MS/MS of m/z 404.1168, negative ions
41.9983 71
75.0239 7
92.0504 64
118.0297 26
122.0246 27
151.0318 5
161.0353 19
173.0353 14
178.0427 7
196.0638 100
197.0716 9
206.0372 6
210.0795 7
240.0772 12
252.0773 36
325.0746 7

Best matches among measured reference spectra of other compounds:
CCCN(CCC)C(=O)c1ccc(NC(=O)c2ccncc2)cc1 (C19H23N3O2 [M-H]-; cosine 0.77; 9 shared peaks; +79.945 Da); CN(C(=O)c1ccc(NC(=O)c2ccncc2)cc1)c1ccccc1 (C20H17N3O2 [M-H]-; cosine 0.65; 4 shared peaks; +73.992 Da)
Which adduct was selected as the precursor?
[M-H]-
Molecular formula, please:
C23H20ClN3O2
Key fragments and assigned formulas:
252.0773 C14H10N3O2-; 92.0504 C6H6N-; 41.9983 CNO-
Structural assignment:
O=C(NCC1(c2ccc(Cl)cc2)CC1)c1ccc(NC(=O)c2ccncc2)cc1
Instrument:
Orbitrap ID-X
Which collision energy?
60% (normalized)
